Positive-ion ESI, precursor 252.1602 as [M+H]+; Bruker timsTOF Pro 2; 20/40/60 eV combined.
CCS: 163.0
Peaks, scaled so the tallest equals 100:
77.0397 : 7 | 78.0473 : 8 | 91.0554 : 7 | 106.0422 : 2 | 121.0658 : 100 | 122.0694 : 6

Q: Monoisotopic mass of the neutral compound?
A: 251.1521
Q: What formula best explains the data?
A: C14H21NO3
Q: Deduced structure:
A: c1cc(CNCC2(O)CCOCC2)ccc1OC
